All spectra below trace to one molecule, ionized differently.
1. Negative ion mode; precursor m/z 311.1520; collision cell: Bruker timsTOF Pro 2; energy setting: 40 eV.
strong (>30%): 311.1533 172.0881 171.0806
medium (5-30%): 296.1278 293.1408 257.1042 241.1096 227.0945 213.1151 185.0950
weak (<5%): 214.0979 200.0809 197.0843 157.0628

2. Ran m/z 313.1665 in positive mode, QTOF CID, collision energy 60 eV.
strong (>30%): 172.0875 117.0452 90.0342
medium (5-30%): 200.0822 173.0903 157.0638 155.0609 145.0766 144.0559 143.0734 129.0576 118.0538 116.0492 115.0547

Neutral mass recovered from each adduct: 312.1593 from 311.1520 as [M-H]-, 312.1592 from 313.1665 as [M+H]+.
Q: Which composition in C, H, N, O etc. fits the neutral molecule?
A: C17H20N4O2
Q: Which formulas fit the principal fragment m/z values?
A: from the [M-H]- precursor, 293.1408 C17H17N4O-, 241.1096 C13H13N4O-, 227.0945 C12H11N4O-, 172.0881 C10H10N3-, 171.0806 C12H11O-
Q: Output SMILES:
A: CCc1nc(-c2ccc(C(=O)N3CC(O)C4(CC4)C3)cc2)n[nH]1
